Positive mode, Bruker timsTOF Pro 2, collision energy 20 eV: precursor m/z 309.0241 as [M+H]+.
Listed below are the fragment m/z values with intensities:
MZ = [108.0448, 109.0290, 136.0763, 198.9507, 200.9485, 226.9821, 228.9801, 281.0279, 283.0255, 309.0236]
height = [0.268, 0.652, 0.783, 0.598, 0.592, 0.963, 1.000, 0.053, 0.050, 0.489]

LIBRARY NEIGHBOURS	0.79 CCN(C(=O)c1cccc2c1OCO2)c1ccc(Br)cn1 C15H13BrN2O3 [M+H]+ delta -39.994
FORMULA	C13H13BrN2O2
NEUTRAL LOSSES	CO (carbon monoxide) to 281.0279
SMILES	CCN(C(=O)c1occc1C)c1ccc(Br)cn1
NAME	N-(5-bromopyridin-2-yl)-N-ethyl-3-methylfuran-2-carboxamide
